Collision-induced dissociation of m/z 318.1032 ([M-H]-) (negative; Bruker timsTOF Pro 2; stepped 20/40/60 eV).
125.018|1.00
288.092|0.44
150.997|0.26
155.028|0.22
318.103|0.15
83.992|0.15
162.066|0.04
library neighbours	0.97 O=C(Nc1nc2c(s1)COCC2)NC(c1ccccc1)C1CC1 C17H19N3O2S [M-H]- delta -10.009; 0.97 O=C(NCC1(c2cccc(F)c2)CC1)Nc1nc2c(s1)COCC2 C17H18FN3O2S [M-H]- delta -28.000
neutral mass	319.1103
candidate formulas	C14H17N5O2S (+0.6 ppm), C13H19ClFN3O3 (+1.8 ppm), C12H24Cl2FNO3 (-3.9 ppm), C14H14FN5O3 (+7.5 ppm); 52 CHNOPSFCl formulas within 10 ppm
formula	C14H17N5O2S
precursor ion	C14H16N5O2S-
smiles	O=C(Nc1nc2c(s1)COCC2)NC1CCc2[nH]ncc2C1
name	1-{4H,6H,7H-pyrano[4,3-d][1,3]thiazol-2-yl}-3-(4,5,6,7-tetrahydro-1H-indazol-5-yl)urea
